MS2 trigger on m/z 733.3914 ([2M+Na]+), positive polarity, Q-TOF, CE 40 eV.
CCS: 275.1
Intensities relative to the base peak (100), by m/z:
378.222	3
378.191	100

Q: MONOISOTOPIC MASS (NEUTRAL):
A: 355.2008
Q: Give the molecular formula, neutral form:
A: C19H25N5O2
